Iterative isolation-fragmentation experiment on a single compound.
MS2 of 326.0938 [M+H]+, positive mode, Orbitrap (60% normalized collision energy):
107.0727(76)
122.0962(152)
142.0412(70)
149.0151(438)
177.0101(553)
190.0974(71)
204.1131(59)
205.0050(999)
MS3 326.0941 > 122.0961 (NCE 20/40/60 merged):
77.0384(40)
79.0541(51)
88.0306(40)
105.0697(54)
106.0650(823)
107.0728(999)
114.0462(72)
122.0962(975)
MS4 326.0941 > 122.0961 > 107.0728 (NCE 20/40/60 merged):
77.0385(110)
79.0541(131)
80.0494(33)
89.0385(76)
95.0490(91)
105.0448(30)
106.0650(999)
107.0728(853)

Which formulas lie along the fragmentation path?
C19H17ClNO2+ -(C11H5ClO2)-> C8H12N+ -(CH3)-> C7H9N+
{"formula": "C19H16ClNO2", "smiles": "Cc1cccc(C)c1NC(=O)C1=Cc2cc(Cl)ccc2OC=C1"}
